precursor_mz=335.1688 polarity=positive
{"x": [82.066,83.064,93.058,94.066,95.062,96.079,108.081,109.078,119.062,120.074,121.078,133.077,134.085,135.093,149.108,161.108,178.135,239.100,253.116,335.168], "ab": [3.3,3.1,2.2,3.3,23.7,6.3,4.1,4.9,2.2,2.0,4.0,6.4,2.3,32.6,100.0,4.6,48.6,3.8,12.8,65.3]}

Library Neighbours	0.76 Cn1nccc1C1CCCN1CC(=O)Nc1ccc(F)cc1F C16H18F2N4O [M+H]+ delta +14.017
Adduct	[M+H]+
Formula	C17H20F2N4O
Rdbe	9
Smiles	Cn1nccc1C1CCCCN1CC(=O)Nc1c(F)cccc1F
Instrument	Bruker timsTOF Pro 2
Collision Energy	20/40/60 eV combined
Ccs	172.9
